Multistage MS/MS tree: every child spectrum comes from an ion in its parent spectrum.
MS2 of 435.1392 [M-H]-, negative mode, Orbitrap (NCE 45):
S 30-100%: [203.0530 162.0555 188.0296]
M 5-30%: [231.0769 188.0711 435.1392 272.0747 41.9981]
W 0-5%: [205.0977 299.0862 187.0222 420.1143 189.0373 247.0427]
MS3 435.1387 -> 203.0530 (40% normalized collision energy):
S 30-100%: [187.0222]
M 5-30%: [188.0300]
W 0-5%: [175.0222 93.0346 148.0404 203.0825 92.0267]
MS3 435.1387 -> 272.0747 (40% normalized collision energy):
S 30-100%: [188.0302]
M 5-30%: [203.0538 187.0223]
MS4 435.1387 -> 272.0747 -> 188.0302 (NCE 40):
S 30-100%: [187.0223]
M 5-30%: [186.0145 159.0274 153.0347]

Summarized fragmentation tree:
C24H23N2O4S- -(C12H12N2O3)-> C12H11OS-
C24H23N2O4S- -(C9H9NO2)-> C15H14NO2S- -(C4H6NO)-> C11H8OS-
Formula	C24H24N2O4S
Smiles	COc1ccc(-c2cc(C(=O)N3CCN(C(=O)c4cccc(O)c4)CC3)sc2C)cc1
